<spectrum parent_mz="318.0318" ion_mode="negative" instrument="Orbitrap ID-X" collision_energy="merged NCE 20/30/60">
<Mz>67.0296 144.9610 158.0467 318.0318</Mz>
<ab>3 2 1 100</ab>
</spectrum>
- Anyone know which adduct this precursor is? [M-H]-
- Determine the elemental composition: C14H11Cl2N5
- Write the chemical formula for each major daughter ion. 67.0296 C3H3N2-
- Predicted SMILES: Clc1ccc(CNc2cc(-n3ccnc3)ncn2)c(Cl)c1
